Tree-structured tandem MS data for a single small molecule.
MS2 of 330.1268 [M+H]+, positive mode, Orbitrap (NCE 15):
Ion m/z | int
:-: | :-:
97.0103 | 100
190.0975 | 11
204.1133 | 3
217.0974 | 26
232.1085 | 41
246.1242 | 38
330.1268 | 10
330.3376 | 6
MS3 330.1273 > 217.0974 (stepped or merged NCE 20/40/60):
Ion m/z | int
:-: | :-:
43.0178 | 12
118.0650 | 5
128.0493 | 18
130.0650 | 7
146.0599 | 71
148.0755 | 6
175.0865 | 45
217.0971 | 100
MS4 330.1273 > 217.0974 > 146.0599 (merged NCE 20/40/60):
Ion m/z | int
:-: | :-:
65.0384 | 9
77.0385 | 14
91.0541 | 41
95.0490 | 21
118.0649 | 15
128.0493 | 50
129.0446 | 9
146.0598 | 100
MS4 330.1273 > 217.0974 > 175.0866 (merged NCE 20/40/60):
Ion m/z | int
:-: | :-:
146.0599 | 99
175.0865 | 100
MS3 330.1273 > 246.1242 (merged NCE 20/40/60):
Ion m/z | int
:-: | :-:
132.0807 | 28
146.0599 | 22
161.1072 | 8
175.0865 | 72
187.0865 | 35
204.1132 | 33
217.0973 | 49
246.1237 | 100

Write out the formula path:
C17H20N3O2S+ -(C5H7NS)-> C12H13N2O2+ -(C3H5NO)-> C9H8NO+
C17H20N3O2S+ -(C5H7NS)-> C12H13N2O2+ -(C2H2O)-> C10H11N2O+
C17H20N3O2S+ -(C4H4S)-> C13H16N3O2+
formula: C17H19N3O2S
smiles: CC(=O)N1CCc2ccc(NC(=O)NCc3cccs3)cc2C1
